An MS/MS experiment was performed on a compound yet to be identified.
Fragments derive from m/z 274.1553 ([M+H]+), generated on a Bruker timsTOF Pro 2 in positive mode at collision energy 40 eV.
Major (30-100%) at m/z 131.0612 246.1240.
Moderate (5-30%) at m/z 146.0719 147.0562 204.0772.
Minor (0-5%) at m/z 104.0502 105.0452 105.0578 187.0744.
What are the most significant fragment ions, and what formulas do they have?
246.1240 C13H16N3O2+; 204.0772 C10H10N3O2+; 147.0562 C8H7N2O+; 146.0719 C8H8N3+; 131.0612 C8H7N2+
Top-ranked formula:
C15H19N3O2
Functional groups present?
pyridine
Proposed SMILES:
CC(C)OCc1nc(C2(c3ccncc3)CCC2)no1
Title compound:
4-(1-{5-[(propan-2-yloxy)methyl]-1,2,4-oxadiazol-3-yl}cyclobutyl)pyridine
